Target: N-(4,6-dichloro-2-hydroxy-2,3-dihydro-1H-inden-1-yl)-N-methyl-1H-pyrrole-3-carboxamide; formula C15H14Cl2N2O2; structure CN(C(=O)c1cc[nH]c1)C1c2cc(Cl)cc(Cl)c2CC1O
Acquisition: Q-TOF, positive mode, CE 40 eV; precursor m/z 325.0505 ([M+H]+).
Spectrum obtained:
166.019	100
94.029	90	C5H4NO+
68.050	77	C4H6N+
125.071	38	C6H9N2O+
131.049	21	C9H7O+
200.987	20	C9H7Cl2O+
214.019	14	C10H10Cl2N+
107.061	10	C6H7N2+
137.016	9	C8H6Cl+
179.050	7
182.976	7	C9H5Cl2+
165.010	3	C9H6ClO+
